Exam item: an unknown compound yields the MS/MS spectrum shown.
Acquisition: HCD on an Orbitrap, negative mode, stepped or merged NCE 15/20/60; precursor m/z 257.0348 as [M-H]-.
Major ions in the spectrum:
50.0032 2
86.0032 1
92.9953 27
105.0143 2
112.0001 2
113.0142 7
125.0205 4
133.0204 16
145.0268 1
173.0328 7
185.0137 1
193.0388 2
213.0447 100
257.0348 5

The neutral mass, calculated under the [M-H]- assumption, is 257.0348 + 1.0073 = 258.0421 Da.
Q: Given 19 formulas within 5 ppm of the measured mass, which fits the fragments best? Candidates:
C8H10N4O4S -0.8 ppm, 75%
C8H7F5N2O2 -2.7 ppm, 85%
C7H8FN6O2P -3.7 ppm, 77%
C9H11F4O2P -4.7 ppm, 83%
Equally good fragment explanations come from C8H7F5N2O2 and C9H11F4O2P. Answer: C8H7F5N2O2, with -2.7 ppm error and RDBE 4.
Working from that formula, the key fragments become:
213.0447 C7H6F5N2-, loss of carbon dioxide (CO2)
173.0328 C7H4F3N2-, loss of CH2F2O2
133.0204 C7H2FN2-, loss of CH4F4O2
Annotated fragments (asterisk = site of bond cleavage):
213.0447 *c1c(C(F)(F)F)nn(CC)c1C(F)F
Record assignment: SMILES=CCn1nc(C(F)(F)F)c(C(=O)O)c1C(F)F; formula=C8H7F5N2O2
